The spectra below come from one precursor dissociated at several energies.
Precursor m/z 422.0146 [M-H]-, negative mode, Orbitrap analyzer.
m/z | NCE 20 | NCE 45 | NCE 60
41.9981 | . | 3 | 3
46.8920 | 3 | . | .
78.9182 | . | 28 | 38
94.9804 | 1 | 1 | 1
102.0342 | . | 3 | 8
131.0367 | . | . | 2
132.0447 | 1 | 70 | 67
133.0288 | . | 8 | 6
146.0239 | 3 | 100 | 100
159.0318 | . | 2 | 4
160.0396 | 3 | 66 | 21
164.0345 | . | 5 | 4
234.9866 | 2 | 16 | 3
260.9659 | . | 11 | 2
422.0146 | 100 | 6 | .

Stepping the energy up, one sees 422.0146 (C20H13BrN3O3-) lose its lead to 146.0239 (C8H4NO2-).
MS2 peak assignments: 260.9659 C11H6BrN2O-, 234.9866 C10H8BrN2-, 160.0396 C9H6NO2-, 146.0239 C8H4NO2-, 132.0447 C8H6NO-, 78.9182 Br-. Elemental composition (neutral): C20H14BrN3O3. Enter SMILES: c1(NC(=O)CN2C(=O)c3ccccc3C2=O)cc(C)nc2ccc(Br)cc12.
